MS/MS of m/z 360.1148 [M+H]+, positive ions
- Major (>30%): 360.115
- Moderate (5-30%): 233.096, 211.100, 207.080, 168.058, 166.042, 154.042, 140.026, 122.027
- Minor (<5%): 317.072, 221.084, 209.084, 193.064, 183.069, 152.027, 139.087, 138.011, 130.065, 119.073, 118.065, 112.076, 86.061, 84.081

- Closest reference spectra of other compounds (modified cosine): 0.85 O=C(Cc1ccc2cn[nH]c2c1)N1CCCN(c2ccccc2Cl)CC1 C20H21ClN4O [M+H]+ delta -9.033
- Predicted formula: C15H22ClN3O3S
- Note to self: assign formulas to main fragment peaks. 233.096 C9H17N2O3S+; 211.100 C11H16ClN2+; 168.058 C9H11ClN+; 166.042 C9H9ClN+; 154.042 C8H9ClN+; 140.026 C7H7ClN+; 130.065 C9H8N+; 122.027 C3H8NO2S+
- Which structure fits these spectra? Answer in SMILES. CC(NS(C)(=O)=O)C(=O)N1CCCN(c2ccccc2Cl)CC1
- MS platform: Bruker timsTOF Pro 2
- CE: 20/40/60 eV combined
- CCS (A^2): 174.4
